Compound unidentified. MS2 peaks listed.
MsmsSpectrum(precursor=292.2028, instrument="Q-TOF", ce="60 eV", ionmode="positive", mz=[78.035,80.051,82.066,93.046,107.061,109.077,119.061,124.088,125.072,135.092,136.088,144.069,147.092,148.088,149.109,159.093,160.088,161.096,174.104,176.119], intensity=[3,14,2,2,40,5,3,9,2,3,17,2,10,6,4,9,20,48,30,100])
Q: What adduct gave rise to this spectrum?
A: [M+H]+
Q: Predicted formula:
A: C16H25N3O2
Q: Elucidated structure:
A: C1CCN(c2ncc(C)c(C)n2)C1C1COCCC1(C)O
